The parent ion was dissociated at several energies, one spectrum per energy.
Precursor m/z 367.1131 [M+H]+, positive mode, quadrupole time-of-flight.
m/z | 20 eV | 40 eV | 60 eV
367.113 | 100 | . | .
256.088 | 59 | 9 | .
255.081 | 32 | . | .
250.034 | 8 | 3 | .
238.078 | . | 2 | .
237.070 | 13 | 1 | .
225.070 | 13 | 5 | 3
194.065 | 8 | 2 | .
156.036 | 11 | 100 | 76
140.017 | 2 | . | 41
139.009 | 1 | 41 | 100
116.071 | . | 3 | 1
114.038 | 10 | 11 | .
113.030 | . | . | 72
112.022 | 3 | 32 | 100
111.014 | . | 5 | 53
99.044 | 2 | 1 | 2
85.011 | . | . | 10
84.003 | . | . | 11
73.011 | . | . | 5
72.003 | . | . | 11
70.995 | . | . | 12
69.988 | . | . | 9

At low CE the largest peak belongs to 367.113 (C17H20FN2O4S+); by high CE, 112.022 (C5H6NS+) is largest.
Formula: C17H19FN2O4S. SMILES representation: Cc1nc(COc2ccc(F)cc2)sc1C(=O)NC1(CO)CCOC1.
